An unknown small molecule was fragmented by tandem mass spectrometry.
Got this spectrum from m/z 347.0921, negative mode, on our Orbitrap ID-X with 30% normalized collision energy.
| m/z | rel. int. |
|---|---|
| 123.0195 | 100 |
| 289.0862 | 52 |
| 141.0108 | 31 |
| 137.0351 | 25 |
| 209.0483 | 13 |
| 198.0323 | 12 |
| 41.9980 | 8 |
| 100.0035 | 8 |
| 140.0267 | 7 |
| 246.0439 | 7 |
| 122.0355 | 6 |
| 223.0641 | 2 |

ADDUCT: [M-H]-
FORMULA: C16H17ClN4O3
RDBE: 10
GROUPS: amide, benzene ring, aryl chloride
SMILES: Cc1cc(OCC(=O)NCCNC(=O)c2cnccn2)ccc1Cl
